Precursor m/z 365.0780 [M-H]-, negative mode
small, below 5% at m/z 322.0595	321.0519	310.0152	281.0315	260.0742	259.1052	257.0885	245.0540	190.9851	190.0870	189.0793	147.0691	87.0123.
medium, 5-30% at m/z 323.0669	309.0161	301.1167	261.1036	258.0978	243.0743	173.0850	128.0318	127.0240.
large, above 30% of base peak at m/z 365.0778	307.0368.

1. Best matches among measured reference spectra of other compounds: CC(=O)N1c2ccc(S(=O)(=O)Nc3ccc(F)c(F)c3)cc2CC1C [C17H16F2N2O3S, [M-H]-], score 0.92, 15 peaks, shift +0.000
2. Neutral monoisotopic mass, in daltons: 366.0850
3. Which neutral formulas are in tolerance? C17H16F2N2O3S (+0.8 ppm), C11H12FN10O2P (-3.7 ppm), C11H25Cl2FN4S2 (-7.9 ppm); 150 CHNOPSFCl formulas within 10 ppm
4. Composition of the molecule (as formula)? C17H16F2N2O3S
5. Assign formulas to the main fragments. 323.0669 C15H13F2N2O2S-, 309.0161 C13H7F2N2O3S-, 307.0368 C14H9F2N2O2S-, 173.0850 C11H11NO-, 128.0318 C6H4F2N-
6. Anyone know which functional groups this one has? amide, aniline nitrogen, sulfonamide, benzene ring, aryl fluoride
7. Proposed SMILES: CC(=O)N1c2ccc(S(=O)(=O)Nc3cc(F)cc(F)c3)cc2CC1C
8. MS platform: Bruker timsTOF Pro 2
9. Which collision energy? 40 eV
10. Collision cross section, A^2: 183.9
